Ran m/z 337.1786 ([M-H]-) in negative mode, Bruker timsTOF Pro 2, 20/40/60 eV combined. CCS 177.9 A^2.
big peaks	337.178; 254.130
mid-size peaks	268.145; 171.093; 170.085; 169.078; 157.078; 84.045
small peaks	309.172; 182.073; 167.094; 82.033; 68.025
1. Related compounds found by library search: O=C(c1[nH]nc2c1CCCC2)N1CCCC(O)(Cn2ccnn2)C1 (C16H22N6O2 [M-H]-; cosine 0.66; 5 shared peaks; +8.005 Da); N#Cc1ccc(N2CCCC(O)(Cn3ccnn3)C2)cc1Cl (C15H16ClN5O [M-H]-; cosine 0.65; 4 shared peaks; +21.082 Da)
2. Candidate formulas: C18H22N6O (+1.1 ppm), C17H35ClS2 (-2.9 ppm), C14H30N2O5S (-4.9 ppm), C15H28F2N2O2S (+5.7 ppm); 36 CHNOPSFCl formulas within 10 ppm
3. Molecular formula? C18H22N6O
4. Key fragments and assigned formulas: 268.145 C16H18N3O-; 254.130 C15H16N3O-; 171.093 C11H11N2-; 170.085 C11H10N2-; 169.078 C11H9N2-; 157.078 C10H9N2-; 84.045 C4H6NO-; 68.025 C2H2N3-
5. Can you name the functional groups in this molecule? alcohol, tertiary amine, benzene ring, pyrrolidine, pyrazole
6. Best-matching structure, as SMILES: Cc1cccc(-c2[nH]ncc2CN2CCC(O)(Cn3ccnn3)C2)c1
